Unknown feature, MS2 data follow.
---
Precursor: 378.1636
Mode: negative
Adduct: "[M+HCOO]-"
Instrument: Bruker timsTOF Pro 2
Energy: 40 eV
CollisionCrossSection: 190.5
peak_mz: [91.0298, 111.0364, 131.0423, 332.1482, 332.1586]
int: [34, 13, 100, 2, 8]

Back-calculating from [M+HCOO]-, 378.1636 - 44.9982 yields a neutral mass of 333.1654 Da.
Elemental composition C18H21F2N3O (+0.4 ppm, RDBE 9), picked from 34 formulas within 10 ppm.
What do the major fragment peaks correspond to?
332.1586 C18H20F2N3O-, loss of formic acid from the adduct (CH2O2)
131.0423 C5H5F2N2-, loss of C14H17NO3
111.0364 C5H4FN2-, loss of C14H18FNO3
91.0298 C5H3N2-, loss of C14H19F2NO3
Conclusion: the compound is Cn1ncc(C(=O)NC2CCCC2Cc2ccccc2)c1C(F)F, formula C18H21F2N3O.
